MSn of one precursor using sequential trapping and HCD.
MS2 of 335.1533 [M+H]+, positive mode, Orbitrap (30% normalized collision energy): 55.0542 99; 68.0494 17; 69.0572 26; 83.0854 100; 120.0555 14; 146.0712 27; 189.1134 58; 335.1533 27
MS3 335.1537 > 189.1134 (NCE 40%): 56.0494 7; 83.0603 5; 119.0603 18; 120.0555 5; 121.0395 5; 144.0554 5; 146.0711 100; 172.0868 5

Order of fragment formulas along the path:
C16H23N4O2S+ -(C6H10O2S)-> C10H13N4+
Molecular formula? C16H22N4O2S. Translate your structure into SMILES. N#Cc1ccnc(N2CCN(S(=O)(=O)CC3CCCC3)CC2)c1.
